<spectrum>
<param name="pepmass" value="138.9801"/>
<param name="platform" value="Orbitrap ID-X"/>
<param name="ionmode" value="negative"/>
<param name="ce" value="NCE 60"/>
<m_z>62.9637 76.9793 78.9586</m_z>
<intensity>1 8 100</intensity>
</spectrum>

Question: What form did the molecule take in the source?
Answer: [M-H]-
Question: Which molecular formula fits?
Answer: C2H5O5P
Question: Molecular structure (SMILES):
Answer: O=C(O)CP(=O)(O)O
Question: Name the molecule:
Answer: Phosphonoacetic acid
